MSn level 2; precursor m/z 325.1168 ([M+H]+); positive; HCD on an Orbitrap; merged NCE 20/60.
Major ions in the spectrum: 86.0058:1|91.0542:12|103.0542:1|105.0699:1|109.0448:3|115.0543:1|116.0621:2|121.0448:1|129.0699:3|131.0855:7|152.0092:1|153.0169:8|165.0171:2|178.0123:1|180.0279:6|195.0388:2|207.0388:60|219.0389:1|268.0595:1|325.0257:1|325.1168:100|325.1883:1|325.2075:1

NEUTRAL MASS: 324.1096
PRECURSOR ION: C19H18FN2S+
FRAGMENTS: 207.0388 C10H8FN2S+; 180.0279 C9H7FNS+; 131.0855 C10H11+; 109.0448 C7H6F+; 91.0542 C7H7+
DIAGNOSTIC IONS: 109.0448 = fluorobenzyl; 91.0542 = benzyl/tropylium
FORMULA: C19H17FN2S
RDBE: 12
GROUPS: benzene ring; pyrrolidine; thiazole; aryl fluoride
SMILES: Fc1ccc(-c2csc(N3CCC(c4ccccc4)C3)n2)cc1
